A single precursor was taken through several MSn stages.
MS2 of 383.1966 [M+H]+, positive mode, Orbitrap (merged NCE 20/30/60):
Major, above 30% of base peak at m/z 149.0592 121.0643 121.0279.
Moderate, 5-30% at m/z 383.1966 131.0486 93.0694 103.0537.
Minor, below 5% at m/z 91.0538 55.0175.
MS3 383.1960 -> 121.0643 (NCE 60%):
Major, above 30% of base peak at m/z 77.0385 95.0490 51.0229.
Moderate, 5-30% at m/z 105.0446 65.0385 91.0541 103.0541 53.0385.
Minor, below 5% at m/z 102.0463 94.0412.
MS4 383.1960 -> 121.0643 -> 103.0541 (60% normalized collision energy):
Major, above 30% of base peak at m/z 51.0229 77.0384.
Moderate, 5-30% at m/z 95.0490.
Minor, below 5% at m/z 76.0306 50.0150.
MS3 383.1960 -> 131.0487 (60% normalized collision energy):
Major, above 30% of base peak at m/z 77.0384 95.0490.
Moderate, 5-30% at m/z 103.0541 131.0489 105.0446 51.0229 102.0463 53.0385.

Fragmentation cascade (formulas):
C22H27N2O4+ -(C14H18N2O3)-> C8H9O+ -(H2O)-> C8H7+
C22H27N2O4+ -(C13H20N2O3)-> C9H7O+
What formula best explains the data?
C22H26N2O4
What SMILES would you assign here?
C(C)Oc1ccc(N2CC(CNC(=O)c3ccccc3OCC)CC2=O)cc1
